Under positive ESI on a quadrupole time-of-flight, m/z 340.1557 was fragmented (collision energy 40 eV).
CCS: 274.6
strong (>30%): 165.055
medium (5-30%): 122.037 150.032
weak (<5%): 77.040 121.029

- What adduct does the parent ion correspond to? [M+H]+
- what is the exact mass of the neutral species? 339.1471
- Peak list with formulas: 165.055 C9H9O3+; 122.037 C7H6O2+; 121.029 C7H5O2+
- State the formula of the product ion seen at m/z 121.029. C7H5O2+
- Elemental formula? C20H21NO4
- What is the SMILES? COc1cccc(C(=O)N2CCC3(C2)OCc2ccccc23)c1OC
- Name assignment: 1'-(2,3-dimethoxybenzoyl)-3H-spiro[2-benzofuran-1,3'-pyrrolidine]
